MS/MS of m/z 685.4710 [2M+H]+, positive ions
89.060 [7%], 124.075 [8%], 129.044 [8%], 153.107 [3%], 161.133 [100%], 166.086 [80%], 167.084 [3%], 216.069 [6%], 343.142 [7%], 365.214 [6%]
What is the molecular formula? C21H30N2O2. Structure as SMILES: Cc1noc(C)c1C(C)CC(=O)NCc1c(C)c(C)c(C)c(C)c1C. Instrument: Bruker timsTOF Pro 2. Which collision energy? 60 eV. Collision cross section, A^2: 263.7.
